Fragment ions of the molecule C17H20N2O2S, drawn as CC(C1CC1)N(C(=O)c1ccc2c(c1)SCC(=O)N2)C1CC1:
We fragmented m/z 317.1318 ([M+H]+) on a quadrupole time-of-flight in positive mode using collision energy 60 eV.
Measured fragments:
**over 30%** 122.0067 [C6H4NS+],135.0144 [C7H5NS+],136.0223 [C7H6NS+]
**5 to 30%** 94.9957,109.0112 [C6H5S+],147.0142 [C8H5NS+],164.0174 [C8H6NOS+],192.0122 [C9H6NO2S+]
